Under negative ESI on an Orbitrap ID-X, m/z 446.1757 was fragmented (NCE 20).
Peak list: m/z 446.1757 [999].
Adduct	[M-H]-
Candidate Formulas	C22H29N3O5S (+0.4 ppm), C22H27ClFN5O2 (-1.7 ppm), C15H32ClF2N7S2 (+2.8 ppm), C17H29F4N3O4S (+3.3 ppm); 82 CHNOPSFCl formulas within 5 ppm
Formula	C22H29N3O5S
